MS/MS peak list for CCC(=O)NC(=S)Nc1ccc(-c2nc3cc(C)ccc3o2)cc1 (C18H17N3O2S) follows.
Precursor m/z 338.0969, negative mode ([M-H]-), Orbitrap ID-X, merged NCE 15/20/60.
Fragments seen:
mass|I|Annotation
338.0964|57|C18H16N3O2S-
282.0696|7|C15H12N3OS-
279.1135|74|
248.0823|44|
223.0871|89|C14H11N2O-
142.0404|9|
132.0449|9|C8H6NO-
72.0449|100|C3H6NO-
57.9751|46|CNS-
41.9980|20|CNO-
